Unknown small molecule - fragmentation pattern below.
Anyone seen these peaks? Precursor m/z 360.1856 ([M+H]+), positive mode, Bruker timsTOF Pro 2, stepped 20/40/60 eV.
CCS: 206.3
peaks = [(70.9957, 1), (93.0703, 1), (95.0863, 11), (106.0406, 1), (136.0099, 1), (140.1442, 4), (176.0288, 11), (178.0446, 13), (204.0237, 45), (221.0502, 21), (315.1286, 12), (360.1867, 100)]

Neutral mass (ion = [M+H]+): 360.1856 - 1.0073 = 359.1783 Da.
Note: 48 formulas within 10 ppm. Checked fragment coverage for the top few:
C12H24F3N5O4 +0.8 ppm, 96%
C18H25N5OS +1.0 ppm, 100%
C17H27ClFN3O2 +2.1 ppm, 99%
C16H27FN3O3P +2.6 ppm, 99%
C15H23F2N5O3 +4.0 ppm, 98%
NOTE: C18H25N5OS and C17H27ClFN3O2 tie on coverage -> reporting C18H25N5OS (+1.0 ppm, RDBE 9)
How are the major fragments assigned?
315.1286 C16H19N4OS+, loss of dimethylamine or ethylamine (C2H7N)
221.0502 C9H9N4OS+, loss of C9H17N
204.0237 C9H6N3OS+, loss of C9H20N2
178.0446 C8H8N3S+, loss of C10H18N2O
95.0863 C7H11+, loss of C11H15N5OS
Assign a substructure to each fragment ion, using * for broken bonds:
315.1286 *CC1CCC(NC(=O)c2sc(-c3ncccn3)nc2C)CC1
221.0502 *NC(=O)c1sc(-c2ncccn2)nc1C
204.0237 *C(=O)c1sc(-c2ncccn2)nc1C
178.0446 *c1sc(-c2ncccn2)nc1C
These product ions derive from C1CC(CN(C)C)CCC1NC(=O)c1sc(-c2ncccn2)nc1C, molecular formula C18H25N5OS.
